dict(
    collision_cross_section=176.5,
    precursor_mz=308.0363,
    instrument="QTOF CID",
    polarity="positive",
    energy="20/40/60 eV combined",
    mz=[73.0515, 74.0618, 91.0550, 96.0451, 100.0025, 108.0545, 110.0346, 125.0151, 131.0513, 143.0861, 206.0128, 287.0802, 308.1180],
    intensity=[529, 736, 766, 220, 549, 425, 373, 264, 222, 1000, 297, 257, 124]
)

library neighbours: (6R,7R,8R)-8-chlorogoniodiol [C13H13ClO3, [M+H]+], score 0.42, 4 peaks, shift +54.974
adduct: [M+H]+
formula: C11H14ClNO5S
diagnostic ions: 125.0151 = chlorobenzyl
smiles: COCC(NS(=O)(=O)c1ccc(Cl)c(C)c1)C(=O)O
name: 2-(4-chloro-3-methylbenzenesulfonamido)-3-methoxypropanoic acid
